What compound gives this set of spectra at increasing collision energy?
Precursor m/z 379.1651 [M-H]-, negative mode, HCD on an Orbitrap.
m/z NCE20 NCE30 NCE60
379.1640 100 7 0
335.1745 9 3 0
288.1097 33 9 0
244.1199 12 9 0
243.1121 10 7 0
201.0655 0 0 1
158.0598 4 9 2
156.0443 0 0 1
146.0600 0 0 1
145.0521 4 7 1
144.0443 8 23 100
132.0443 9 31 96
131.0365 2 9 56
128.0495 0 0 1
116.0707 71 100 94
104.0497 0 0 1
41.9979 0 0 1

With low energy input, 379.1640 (C22H23N2O4-) is the prominent product ion; with high energy input, 144.0443 (C9H6NO-) is.
- What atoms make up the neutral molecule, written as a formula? C22H24N2O4
- Annotation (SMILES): CC(C)C(NC(=O)Cn1ccc2ccc(OCc3ccccc3)cc21)C(=O)O
